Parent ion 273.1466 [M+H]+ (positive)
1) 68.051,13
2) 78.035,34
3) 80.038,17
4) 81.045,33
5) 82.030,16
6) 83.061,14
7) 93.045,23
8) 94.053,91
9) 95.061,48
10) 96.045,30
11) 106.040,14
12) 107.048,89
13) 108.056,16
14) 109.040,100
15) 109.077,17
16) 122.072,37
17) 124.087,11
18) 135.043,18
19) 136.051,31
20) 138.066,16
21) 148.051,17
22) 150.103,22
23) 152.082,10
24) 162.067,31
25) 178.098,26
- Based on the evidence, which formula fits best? C13H16N6O
- Formula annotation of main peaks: 178.098 C9H12N3O+; 162.067 C8H8N3O+; 150.103 C8H12N3+; 136.051 C6H6N3O+; 122.072 C6H8N3+; 109.040 C5H5N2O+; 93.045 C5H5N2+; 81.045 C4H5N2+
- Any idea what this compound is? 4-methoxy-2-[4-(pyridazin-4-yl)piperazin-1-yl]pyrimidine
- Tentative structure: COc1ccnc(N2CCN(c3ccnnc3)CC2)n1
- Instrument: Bruker timsTOF Pro 2
- CE: 60 eV
- CCS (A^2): 166.2
